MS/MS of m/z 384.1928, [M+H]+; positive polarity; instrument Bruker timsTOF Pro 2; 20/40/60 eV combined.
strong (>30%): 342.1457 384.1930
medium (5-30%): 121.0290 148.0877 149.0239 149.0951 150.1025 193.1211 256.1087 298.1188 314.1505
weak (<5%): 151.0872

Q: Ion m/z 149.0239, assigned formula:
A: C8H5O3+
Q: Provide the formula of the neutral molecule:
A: C21H25N3O4
Q: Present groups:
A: amide; methoxy; benzene ring; pyridine; morpholine
Q: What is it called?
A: 3-methoxy-N-[2-methyl-6-(morpholin-4-yl)pyridin-3-yl]-4-(prop-2-en-1-yloxy)benzamide
Q: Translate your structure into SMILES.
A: C=CCOc1ccc(C(=O)Nc2ccc(N3CCOCC3)nc2C)cc1OC
